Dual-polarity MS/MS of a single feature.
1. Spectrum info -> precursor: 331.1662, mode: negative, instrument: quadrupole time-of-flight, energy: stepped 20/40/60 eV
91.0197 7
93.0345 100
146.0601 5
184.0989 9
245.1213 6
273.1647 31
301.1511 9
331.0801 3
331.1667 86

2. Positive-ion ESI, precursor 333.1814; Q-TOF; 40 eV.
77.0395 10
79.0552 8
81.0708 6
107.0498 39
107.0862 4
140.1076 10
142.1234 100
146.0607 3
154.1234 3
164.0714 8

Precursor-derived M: 332.1735 from 331.1662 as [M-H]-, 332.1741 from 333.1814 as [M+H]+.
Which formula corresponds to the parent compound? C18H24N2O4. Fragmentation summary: from the [M-H]- precursor, 146.0601 C9H8NO-, 93.0345 C6H5O-, 91.0197 C6H3O-. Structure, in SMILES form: O=C(COc1ccccc1)NCC(=O)N1CCCC2(CCOC2)C1.
